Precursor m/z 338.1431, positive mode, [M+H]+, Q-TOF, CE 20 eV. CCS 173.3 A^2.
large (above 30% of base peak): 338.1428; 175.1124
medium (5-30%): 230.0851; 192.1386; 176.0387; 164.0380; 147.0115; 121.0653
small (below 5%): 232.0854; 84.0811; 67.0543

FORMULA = C17H23NO4S
SMILES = COc1ccc(CC2CCCN2C(=O)C2CCS(=O)(=O)C2)cc1
